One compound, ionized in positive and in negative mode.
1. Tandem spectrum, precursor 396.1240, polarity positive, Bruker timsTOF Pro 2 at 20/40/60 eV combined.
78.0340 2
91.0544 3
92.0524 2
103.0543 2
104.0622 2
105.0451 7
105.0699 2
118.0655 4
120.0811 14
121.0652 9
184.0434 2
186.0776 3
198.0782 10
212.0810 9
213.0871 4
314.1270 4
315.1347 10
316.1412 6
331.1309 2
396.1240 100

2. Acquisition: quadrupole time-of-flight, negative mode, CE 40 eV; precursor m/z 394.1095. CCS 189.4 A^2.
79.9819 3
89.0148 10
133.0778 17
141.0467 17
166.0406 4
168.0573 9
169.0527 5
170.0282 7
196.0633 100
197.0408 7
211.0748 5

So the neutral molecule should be 395.1167 from 396.1240 as [M+H]+, 395.1168 from 394.1095 as [M-H]-.
1. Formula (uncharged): C18H17N7O2S
2. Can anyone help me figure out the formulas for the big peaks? from the [M+H]+ precursor, 316.1412 C18H16N6+, 315.1347 C18H15N6+, 314.1270 C18H14N6+, 198.0782 C10H8N5+, 120.0811 C8H10N+
3. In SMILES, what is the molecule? Cc1cc(CNc2ccc3nnc(-c4ccccn4)n3n2)ccc1S(N)(=O)=O
